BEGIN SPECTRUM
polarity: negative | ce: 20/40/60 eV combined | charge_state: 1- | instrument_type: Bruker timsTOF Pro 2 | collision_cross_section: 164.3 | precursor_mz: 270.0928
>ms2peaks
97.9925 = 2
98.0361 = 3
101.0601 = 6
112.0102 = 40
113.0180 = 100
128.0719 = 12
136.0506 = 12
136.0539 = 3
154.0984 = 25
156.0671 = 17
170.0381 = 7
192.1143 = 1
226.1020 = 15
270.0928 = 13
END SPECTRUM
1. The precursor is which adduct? [M-H]-
2. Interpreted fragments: 226.1020 C10H16N3OS-; 156.0671 C7H10NO3-; 128.0719 C6H10NO2-; 113.0180 C4H5N2S-; 112.0102 C4H4N2S-
3. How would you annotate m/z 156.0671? C7H10NO3-
4. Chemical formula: C11H17N3O3S
5. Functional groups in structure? carboxylic acid; amide; secondary amine; thiazole
6. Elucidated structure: CCCC(NCC(=O)Nc1nc(C)cs1)C(=O)O
7. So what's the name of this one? 2-({[(4-methyl-1,3-thiazol-2-yl)carbamoyl]methyl}amino)pentanoic acid
